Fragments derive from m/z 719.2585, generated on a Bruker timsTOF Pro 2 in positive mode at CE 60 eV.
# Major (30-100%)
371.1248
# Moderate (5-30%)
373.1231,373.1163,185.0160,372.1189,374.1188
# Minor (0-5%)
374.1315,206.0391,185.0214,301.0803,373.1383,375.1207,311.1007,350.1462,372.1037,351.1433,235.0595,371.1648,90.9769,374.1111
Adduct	[2M+Na]+
Formula	C17H21ClN4O2
Precursor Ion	C34H42Cl2N8NaO4+
Smiles	CCOc1ncc(C(=O)N2CCCC(c3cc(C)[nH]n3)C2)cc1Cl
